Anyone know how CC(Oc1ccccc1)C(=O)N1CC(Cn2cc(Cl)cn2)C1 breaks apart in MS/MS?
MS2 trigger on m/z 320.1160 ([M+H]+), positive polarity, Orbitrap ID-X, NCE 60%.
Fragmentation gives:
x=141.021, RelativeIntensity=100, ann=C6H6ClN2+
x=56.049, RelativeIntensity=34, ann=C3H6N+
x=121.065, RelativeIntensity=11, ann=C8H9O+
x=153.021, RelativeIntensity=9, ann=C7H6ClN2+
x=69.057, RelativeIntensity=7, ann=C4H7N+
x=170.048, RelativeIntensity=6, ann=C7H9ClN3+
x=155.037, RelativeIntensity=5, ann=C7H8ClN2+
x=115.005, RelativeIntensity=5, ann=C4H4ClN2+
x=124.075, RelativeIntensity=5, ann=C7H10NO+
x=93.070, RelativeIntensity=4, ann=C7H9+
x=125.083, RelativeIntensity=4, ann=C7H11NO+
x=95.049, RelativeIntensity=4, ann=C6H7O+
